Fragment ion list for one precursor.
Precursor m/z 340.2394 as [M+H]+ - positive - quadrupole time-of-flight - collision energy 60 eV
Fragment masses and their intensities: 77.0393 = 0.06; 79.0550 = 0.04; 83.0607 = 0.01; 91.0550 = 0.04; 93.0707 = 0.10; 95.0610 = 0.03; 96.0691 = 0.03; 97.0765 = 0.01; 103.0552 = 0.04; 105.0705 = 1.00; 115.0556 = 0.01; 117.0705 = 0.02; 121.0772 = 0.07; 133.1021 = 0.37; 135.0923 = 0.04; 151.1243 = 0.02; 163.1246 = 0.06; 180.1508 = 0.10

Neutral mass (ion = [M+H]+): 340.2394 - 1.0073 = 339.2321 Da.
Mass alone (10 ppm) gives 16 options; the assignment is C21H29N3O, error +3.1 ppm, RDBE 9.
Here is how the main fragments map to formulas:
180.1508 C10H18N3+, loss of C11H12O
163.1246 C10H15N2+, loss of C11H15NO
135.0923 C8H11N2+, loss of C13H19NO
133.1021 C10H13+, loss of C11H17N3O
121.0772 C7H9N2+, loss of C14H21NO
93.0707 C7H9+, loss of C14H21N3O
91.0550 C7H7+, loss of C14H23N3O
79.0550 C6H7+, loss of C15H23N3O
77.0393 C6H5+, loss of C15H25N3O; phenyl
For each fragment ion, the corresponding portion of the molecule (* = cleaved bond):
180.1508 *N1CCCC(Cc2nccn2C)C1
163.1246 *CCCC(C*)Cc1nccn1C
133.1021 *C(C)(C)c1ccc(C)cc1
93.0707 *c1ccc(C)cc1
Identified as 2-methyl-1-{3-[(1-methyl-1H-imidazol-2-yl)methyl]piperidin-1-yl}-2-(4-methylphenyl)propan-1-one (C21H29N3O); SMILES: C1CCC(Cc2nccn2C)CN1C(=O)C(C)(C)c1ccc(C)cc1
